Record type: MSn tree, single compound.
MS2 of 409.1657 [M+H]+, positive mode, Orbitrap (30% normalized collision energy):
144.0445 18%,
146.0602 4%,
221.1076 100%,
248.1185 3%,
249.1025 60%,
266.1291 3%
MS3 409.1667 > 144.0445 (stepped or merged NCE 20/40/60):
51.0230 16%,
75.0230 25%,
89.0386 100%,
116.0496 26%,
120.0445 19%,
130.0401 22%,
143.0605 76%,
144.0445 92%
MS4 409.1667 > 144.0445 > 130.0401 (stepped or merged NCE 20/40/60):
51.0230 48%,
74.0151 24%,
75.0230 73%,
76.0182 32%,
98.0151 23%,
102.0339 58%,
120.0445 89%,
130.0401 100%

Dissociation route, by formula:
C25H21N4O2+ -(C16H15N3O)-> C9H6NO+
Give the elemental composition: C25H20N4O2. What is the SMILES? O=C(NC1N=C(c2ccccc2)c2ccccc2N(C)C1=O)c1cc2ccccc2[nH]1. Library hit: Devazepide.
